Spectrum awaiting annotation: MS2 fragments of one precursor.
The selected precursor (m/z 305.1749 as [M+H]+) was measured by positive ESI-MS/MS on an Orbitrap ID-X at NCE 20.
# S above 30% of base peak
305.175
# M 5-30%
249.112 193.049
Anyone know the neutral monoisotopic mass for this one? 304.1675
Write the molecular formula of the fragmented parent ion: C18H25O4+
Annotate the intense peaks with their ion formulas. 249.112 C14H17O4+; 193.049 C10H9O4+
Annotate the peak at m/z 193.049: C10H9O4+
Which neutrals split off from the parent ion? C4H8 (butene) to 249.112
Formula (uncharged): C18H24O4
From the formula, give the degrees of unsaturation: 7
List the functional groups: benzene ring
Any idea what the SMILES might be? CCCCOc1ccc2c(C)cc(=O)oc2c1OCCCC
